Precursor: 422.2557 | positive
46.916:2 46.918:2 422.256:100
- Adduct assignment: [M+H]+
- What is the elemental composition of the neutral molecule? C24H31N5O2
- Any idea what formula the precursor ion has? C24H32N5O2+
- Instrument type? Orbitrap ID-X
- Which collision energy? 20% (normalized)
